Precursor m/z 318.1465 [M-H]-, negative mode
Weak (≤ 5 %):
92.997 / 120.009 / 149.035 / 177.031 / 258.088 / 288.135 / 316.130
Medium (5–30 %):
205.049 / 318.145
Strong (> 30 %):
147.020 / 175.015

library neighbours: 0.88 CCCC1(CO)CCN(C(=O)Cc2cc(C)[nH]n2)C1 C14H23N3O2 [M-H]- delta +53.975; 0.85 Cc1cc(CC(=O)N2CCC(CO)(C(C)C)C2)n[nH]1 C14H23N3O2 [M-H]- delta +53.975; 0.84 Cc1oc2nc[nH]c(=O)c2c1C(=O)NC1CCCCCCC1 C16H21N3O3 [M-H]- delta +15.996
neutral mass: 319.1532
candidate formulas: C16H21N3O4 (+1.8 ppm), C14H26FN3S2 (-4.5 ppm), C16H24ClF2NO (+7.3 ppm), C15H24F2NO2P (+7.8 ppm); 30 CHNOPSFCl formulas within 10 ppm
formula: C16H21N3O4
fragments: 175.015 C8H3N2O3-, 149.035 C7H5N2O2-, 147.020 C7H3N2O2-
groups: amide; alcohol; pyrrolidine; furan; pyrimidine
smiles: CCCC1(CO)CCN(C(=O)c2c(C)oc3nc[nH]c(=O)c23)C1
instrument: Bruker timsTOF Pro 2
collision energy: 40 eV
ccs: 175.0
